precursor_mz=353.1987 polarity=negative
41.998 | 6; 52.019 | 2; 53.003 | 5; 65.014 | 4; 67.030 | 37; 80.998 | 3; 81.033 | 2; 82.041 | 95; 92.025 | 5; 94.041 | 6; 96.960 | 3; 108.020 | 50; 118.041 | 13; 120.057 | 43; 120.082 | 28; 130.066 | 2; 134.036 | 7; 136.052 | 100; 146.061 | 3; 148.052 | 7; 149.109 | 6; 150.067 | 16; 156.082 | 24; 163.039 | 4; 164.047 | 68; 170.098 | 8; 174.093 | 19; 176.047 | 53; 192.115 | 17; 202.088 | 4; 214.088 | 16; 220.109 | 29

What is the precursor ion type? [M-H]-. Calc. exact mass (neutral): 354.2056. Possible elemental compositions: C12H28ClFN8O (+0.3 ppm), C20H26N4O2 (+1.1 ppm), C17H30ClF3N2 (+2.9 ppm), C12H30N6O4S (+3.0 ppm); 20 CHNOPSFCl formulas within 5 ppm. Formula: C20H26N4O2. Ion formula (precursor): C20H25N4O2-. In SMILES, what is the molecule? C(=O)(Nc1ccnn1C(C)(C)C)C1CC(=O)N(c2cccc(C)c2C)C1. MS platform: Orbitrap ID-X. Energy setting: 60% (normalized).
